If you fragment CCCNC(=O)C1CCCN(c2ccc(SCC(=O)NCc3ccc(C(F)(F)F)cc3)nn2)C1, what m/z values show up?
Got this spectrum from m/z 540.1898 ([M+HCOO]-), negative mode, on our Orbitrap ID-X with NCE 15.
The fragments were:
44.9978 487 | 231.0087 49 | 279.1271 397 | 293.1428 62 | 460.1955 30 | 474.1759 200 | 494.1819 999 | 540.1883 66
